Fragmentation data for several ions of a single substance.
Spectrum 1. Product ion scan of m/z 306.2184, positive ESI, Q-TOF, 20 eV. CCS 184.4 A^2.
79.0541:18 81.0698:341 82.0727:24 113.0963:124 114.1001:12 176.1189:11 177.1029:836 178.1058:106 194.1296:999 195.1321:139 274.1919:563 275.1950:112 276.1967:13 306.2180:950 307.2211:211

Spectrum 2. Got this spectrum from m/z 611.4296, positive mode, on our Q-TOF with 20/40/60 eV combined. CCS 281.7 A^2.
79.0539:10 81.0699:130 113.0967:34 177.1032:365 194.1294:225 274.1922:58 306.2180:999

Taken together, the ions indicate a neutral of 305.2111 from 306.2184 as [M+H]+, 305.2112 from 611.4296 as [2M+H]+.
Give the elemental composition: C17H27N3O2
Annotated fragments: from the [2M+H]+ precursor, 306.2180 C17H28N3O2+, 274.1922 C16H24N3O+, 194.1294 C10H16N3O+, 177.1032 C10H13N2O+, 81.0699 C6H9+
Identify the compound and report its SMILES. COC1CCC(NC(=O)c2cc(C3CCCCC3)n[nH]2)CC1
Annotated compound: 3-cyclohexyl-N-(4-methoxycyclohexyl)-1H-pyrazole-5-carboxamide
